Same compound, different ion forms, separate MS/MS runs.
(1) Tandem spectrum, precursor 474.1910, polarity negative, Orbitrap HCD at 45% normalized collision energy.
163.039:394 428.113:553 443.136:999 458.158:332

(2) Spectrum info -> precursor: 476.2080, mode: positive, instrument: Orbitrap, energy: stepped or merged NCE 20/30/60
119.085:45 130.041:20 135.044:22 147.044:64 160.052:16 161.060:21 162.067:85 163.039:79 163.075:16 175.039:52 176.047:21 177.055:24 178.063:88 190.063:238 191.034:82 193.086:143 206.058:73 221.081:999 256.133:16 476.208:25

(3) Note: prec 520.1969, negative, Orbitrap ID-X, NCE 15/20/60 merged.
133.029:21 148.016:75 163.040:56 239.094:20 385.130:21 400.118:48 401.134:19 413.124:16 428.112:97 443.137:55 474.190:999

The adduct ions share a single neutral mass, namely 475.1983 from 474.1910 as [M-H]-, 475.2007 from 476.2080 as [M+H]+, 475.1987 from 520.1969 as [M+HCOO]-.
- What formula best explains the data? C28H29NO6
- For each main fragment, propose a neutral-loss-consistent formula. from the [M-H]- precursor, 458.158 C27H24NO6-, 443.136 C26H21NO6-
- Putative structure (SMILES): COc1cc(C=Cc2ccc(NC(=O)C=Cc3cc(OC)c(OC)c(OC)c3)cc2)cc(OC)c1
- State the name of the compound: STAT3-IN-1
